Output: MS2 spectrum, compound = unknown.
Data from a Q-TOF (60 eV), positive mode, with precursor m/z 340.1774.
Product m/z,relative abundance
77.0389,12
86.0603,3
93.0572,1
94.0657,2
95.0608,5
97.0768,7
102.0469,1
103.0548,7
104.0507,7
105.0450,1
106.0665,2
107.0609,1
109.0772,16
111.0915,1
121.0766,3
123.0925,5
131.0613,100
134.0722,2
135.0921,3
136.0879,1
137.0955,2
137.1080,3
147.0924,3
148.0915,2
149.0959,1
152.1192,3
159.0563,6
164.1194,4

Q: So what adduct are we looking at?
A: [M+H]+
Q: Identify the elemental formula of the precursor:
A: C18H22N5O2+
Q: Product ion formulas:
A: 131.0613 C8H7N2+; 109.0772 C6H9N2+; 77.0389 C6H5+
Q: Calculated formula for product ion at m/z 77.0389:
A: C6H5+
Q: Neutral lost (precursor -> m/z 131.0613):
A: C10H15N3O2
Q: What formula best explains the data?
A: C18H21N5O2
Q: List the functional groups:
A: amide, benzene ring, pyrazole
Q: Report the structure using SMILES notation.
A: Cc1c(C2OCCC2NC(=O)Cc2ccc3cn[nH]c3c2)cnn1C
Q: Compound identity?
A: N-[(2R,3S)-2-(1,5-dimethyl-1H-pyrazol-4-yl)oxolan-3-yl]-2-(1H-indazol-6-yl)acetamide
